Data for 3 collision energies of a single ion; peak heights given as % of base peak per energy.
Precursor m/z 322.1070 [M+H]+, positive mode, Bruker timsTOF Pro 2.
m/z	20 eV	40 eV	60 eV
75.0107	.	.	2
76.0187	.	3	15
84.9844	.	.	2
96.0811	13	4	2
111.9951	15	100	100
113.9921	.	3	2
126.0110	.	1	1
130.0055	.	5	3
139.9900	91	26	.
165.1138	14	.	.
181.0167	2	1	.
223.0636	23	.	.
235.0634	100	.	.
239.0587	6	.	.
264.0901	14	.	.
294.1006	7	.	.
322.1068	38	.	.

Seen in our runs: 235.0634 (C12H12ClN2O+) tops the low-energy scan, 111.9951 (C5H3ClN+) tops the high-energy scan.
Fragments	235.0634 C12H12ClN2O+; 223.0636 C11H12ClN2O+; 165.1138 C8H13N4+; 139.9900 C6H3ClNO+; 111.9951 C5H3ClN+; 96.0811 C6H10N+; 76.0187 C5H2N+
Formula	C14H16ClN5O2
Smiles	O=C(c1ccc(Cl)cn1)N1CCCC(O)(Cn2ccnn2)C1
